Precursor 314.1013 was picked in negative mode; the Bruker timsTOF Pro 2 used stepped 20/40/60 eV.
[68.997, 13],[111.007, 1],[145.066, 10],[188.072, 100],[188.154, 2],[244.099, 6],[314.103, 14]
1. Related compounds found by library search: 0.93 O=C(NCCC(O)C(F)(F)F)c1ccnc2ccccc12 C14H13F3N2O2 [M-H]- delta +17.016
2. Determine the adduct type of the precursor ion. [M-H]-
3. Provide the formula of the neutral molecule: C15H16F3NO3
4. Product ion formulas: 244.099 C14H14NO3-; 188.072 C11H10NO2-; 145.066 C10H9O-; 68.997 CF3-
5. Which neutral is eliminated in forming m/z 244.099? CHF3
6. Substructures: amide; alcohol; benzene ring; furan; trifluoromethyl
7. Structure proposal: Cc1cc2cc(C(=O)NCCC(O)C(F)(F)F)oc2cc1C
